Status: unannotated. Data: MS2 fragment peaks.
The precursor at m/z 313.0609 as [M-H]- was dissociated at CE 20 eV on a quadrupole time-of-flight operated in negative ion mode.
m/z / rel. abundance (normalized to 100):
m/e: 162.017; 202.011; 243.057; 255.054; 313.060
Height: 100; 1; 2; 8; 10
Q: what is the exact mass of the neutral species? 314.0678. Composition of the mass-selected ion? C14H9F4N2O2-. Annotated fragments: 162.017 C6H3F3NO-. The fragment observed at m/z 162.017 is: C6H3F3NO-. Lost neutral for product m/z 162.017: C8H6FNO. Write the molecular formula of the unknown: C14H10F4N2O2. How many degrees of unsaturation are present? 9. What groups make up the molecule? amide; benzene ring; pyridine; trifluoromethyl; aryl fluoride. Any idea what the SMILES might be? O=C(COc1cccc(C(F)(F)F)n1)Nc1cccc(F)c1.
